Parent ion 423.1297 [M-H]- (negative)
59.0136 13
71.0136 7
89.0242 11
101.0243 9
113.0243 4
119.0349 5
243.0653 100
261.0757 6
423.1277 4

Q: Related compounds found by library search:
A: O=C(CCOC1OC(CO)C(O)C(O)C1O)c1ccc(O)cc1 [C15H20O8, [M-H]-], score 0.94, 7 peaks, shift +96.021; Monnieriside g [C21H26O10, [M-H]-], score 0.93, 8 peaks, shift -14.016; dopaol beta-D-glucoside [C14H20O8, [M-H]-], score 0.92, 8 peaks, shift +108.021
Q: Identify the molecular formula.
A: C20H24O10
Q: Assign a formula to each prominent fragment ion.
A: 261.0757 C14H13O5-; 243.0653 C14H11O4-; 119.0349 C4H7O4-; 113.0243 C5H5O3-; 101.0243 C4H5O3-; 89.0242 C3H5O3-; 71.0136 C3H3O2-; 59.0136 C2H3O2-
Q: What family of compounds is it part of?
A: Furanocoumarins
Q: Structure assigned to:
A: Isorutarin
Q: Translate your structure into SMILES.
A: C1(OC(C)(C)C2Cc3cc4ccc(=O)oc4c(O)c3O2)OC(CO)C(O)C(O)C1O
Q: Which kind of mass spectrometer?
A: Orbitrap ID-X
Q: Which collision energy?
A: NCE 30%
